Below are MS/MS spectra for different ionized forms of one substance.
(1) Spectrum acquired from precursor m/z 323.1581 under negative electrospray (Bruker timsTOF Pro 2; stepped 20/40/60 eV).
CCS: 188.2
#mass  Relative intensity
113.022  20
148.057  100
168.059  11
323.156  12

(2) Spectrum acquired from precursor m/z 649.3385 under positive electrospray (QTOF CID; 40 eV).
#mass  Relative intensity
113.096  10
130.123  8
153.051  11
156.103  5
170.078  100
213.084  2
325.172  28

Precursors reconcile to 324.1654 from 323.1581 as [M-H]-; 324.1656 from 649.3385 as [2M+H]+.
{"formula": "C17H22F2N2O2", "fragments": "from the [2M+H]+ precursor, 325.172 C17H23F2N2O2+, 170.078 C9H10F2N+, 153.051 C9H7F2+, 130.123 C7H16NO+, 113.096 C7H13O+", "smiles": "CC(NC(=O)NC1CC1c1cccc(F)c1F)C1CCOCC1", "name": "3-[2-(2,3-difluorophenyl)cyclopropyl]-1-[1-(oxan-4-yl)ethyl]urea"}
